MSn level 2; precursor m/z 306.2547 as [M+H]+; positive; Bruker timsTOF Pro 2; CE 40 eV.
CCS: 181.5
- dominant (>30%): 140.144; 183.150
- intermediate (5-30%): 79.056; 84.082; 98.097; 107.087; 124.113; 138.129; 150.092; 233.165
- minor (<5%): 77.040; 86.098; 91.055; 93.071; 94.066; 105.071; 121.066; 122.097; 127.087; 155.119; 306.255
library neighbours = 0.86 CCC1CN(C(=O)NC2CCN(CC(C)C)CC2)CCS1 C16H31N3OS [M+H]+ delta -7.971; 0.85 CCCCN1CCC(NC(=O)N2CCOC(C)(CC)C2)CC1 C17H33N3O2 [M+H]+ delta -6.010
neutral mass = 305.2467
formula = C18H31N3O
smiles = O=C(NC1CCN(CCCC)CC1)N1CC2CC=CCC2C1
name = N-(1-butylpiperidin-4-yl)-2,3,3a,4,7,7a-hexahydro-1H-isoindole-2-carboxamide
